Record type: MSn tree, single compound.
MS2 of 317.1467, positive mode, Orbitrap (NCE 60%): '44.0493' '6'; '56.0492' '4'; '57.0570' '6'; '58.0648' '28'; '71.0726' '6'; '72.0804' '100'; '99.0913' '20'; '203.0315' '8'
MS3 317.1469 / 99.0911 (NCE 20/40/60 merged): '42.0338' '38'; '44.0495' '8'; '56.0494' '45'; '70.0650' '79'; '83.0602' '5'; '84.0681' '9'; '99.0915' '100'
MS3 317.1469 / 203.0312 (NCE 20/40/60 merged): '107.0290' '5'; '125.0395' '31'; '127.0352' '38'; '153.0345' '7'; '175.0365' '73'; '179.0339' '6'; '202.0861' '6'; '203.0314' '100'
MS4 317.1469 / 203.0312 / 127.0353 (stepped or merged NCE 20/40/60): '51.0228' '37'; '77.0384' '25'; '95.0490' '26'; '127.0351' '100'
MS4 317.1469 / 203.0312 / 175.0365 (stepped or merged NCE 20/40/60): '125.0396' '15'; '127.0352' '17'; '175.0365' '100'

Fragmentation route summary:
C15H20F3N2O2+, minus C10H9F3O2 gives C5H11N2+
C15H20F3N2O2+, minus C6H14N2 gives C9H6F3O2+, minus C2HFO2 gives C7H5F2+
C15H20F3N2O2+, minus C6H14N2 gives C9H6F3O2+, minus CO gives C8H6F3O+
Name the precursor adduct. [M+H]+
Neutral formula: C15H19F3N2O2
Suggested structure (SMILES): c1(C(F)(F)F)cc(C(=O)O)ccc1CN1CCN(CC)CC1
